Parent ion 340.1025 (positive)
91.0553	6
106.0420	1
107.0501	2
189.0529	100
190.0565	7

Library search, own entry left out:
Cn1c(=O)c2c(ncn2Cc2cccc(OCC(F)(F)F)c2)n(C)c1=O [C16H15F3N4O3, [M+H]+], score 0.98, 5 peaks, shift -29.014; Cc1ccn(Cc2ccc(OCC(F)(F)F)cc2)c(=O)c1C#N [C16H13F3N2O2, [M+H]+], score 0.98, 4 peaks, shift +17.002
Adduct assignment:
[M+H]+
Calculate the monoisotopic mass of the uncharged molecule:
339.0943
Formula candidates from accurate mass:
C14H12F3N5O2 (+2.7 ppm), C11H16ClF6N3 (+4.5 ppm), C16H13N5O4 (-4.5 ppm), C10H19FN5O3PS (+6.5 ppm), C9H21ClF2N3O4P (+7.7 ppm); 74 CHNOPSFCl formulas within 10 ppm
Deduce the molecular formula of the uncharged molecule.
C14H12F3N5O2
Note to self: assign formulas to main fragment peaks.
189.0529 C9H8F3O+
Structure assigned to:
7-methyl-3-{[3-(2,2,2-trifluoroethoxy)phenyl]methyl}-3H,4H,7H-pyrazolo[3,4-d][1,2,3]triazin-4-one
Output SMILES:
Cn1ncc2c(=O)n(Cc3cccc(OCC(F)(F)F)c3)nnc21
Instrument:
Bruker timsTOF Pro 2
Collision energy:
40 eV
Collision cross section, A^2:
170.6
